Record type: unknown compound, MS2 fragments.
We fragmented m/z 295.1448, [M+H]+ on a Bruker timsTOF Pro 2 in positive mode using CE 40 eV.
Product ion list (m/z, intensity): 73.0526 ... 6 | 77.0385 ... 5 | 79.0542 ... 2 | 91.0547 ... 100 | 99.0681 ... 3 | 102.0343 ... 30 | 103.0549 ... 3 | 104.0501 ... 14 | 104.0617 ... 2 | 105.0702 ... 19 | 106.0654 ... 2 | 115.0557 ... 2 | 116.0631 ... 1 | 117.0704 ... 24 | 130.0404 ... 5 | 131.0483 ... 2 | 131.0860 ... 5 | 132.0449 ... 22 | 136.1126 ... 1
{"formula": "C18H18N2O2", "groups": "amide; nitrile; benzene ring", "smiles": "N#Cc1cccc(OCC(=O)NCCCc2ccccc2)c1"}
